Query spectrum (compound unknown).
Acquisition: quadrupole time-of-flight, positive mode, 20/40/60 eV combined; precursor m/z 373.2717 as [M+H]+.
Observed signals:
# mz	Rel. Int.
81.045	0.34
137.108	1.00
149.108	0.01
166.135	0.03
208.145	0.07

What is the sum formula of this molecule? C20H32N6O. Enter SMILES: Cc1nn(C)c(C)c1C1C(CNCc2cnn(CC(C)C)c2)CC(=O)N1C.
